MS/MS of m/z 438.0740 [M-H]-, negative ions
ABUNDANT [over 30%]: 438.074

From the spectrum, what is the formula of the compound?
C19H16F3N3O4S
Give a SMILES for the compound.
CCOc1ccc(-c2cccc(NS(=O)(=O)c3ccc(OC(F)(F)F)cc3)c2)nn1
Instrument:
Orbitrap ID-X
CE:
NCE 20
